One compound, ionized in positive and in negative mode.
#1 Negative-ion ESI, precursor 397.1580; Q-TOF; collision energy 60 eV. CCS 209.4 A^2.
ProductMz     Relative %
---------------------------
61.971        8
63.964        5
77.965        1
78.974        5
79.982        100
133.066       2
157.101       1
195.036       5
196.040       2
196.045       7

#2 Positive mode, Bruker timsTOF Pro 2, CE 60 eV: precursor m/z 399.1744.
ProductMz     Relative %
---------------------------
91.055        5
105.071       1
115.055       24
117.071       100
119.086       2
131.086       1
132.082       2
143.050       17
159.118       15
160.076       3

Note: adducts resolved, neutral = 398.1653 from 397.1580 as [M-H]-; 398.1671 from 399.1744 as [M+H]+.
- Formula: C22H26N2O3S
- Which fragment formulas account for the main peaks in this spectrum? from the [M+H]+ precursor, 159.118 C12H15+; 143.050 C10H7O+; 117.071 C9H9+; 115.055 C9H7+; 91.055 C7H7+
- Identify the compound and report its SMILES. CC(C)c1ccc2c(c1)C(NC(=O)c1cc3c(c(S(N)(=O)=O)c1)CCC3)CC2
